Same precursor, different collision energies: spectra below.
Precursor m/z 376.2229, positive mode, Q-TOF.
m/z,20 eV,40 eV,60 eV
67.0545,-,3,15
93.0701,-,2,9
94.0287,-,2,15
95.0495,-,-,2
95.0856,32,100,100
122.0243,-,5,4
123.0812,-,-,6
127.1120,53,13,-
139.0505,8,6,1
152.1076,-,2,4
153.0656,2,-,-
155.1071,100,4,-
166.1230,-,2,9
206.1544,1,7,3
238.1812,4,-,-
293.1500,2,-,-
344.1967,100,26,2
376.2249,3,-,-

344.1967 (C19H26N3O3+) dominates at low energy and 95.0856 (C7H11+) at high energy.
ADDUCT	[M+H]+
FRAGMENTS	344.1967 C19H26N3O3+; 155.1071 C9H15O2+; 127.1120 C8H15O+; 95.0856 C7H11+; 94.0287 C5H4NO+; 67.0545 C5H7+
FORMULA	C20H29N3O4
SMILES	COCCC1(C(=O)N2CCC(Oc3ccnc(C(N)=O)c3)CC2)CCCC1
